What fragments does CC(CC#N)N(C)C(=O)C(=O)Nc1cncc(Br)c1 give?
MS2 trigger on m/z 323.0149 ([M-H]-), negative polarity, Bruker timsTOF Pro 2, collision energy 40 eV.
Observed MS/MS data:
peakList <- data.frame(x = c(170.9560, 78.9181, 184.9704, 151.0514),
  int = c(100, 51, 11, 3),
  label = c("C5H4BrN2-", "Br-", "C6H6BrN2-", "C7H7N2O2-"))
